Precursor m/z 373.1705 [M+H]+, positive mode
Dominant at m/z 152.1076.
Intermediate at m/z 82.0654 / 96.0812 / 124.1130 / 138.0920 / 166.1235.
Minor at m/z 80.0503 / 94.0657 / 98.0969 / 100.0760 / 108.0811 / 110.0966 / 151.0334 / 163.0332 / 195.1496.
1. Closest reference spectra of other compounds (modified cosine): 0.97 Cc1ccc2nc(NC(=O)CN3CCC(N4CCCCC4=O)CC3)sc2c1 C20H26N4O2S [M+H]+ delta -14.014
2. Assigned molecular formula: C19H24N4O2S
3. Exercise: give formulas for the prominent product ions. 166.1235 C10H16NO+, 152.1076 C9H14NO+, 138.0920 C8H12NO+, 96.0812 C6H10N+, 82.0654 C5H8N+
4. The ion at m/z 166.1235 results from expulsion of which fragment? C9H9N3OS
5. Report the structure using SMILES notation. O=C(CN1CCC(N2CCCCC2=O)CC1)Nc1nc2ccccc2s1
6. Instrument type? Bruker timsTOF Pro 2
7. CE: 60 eV
